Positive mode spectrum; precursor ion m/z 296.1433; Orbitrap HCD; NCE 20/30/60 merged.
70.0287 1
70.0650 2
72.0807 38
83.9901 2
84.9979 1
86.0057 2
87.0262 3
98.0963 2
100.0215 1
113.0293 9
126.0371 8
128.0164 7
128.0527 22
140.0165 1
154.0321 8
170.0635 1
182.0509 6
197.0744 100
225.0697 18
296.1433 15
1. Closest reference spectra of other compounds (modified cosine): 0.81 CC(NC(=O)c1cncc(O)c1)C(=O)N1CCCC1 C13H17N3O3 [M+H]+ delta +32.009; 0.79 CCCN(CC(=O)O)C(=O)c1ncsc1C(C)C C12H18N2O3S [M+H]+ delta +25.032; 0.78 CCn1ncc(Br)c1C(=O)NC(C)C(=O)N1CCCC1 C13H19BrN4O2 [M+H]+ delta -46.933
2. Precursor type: [M+H]+
3. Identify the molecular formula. C14H21N3O2S
4. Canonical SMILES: CC(NC(=O)c1cnc(C(C)C)s1)C(=O)N1CCCC1
